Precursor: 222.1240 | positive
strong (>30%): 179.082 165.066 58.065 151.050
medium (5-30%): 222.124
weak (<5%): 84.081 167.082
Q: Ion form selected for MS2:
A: [M+H]+
Q: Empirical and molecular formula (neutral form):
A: C11H15N3O2
Q: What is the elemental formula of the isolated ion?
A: C11H16N3O2+
Q: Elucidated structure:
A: O=C(O)c1ccnc(N2CCCNCC2)c1
Q: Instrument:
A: Orbitrap ID-X
Q: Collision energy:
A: NCE 30
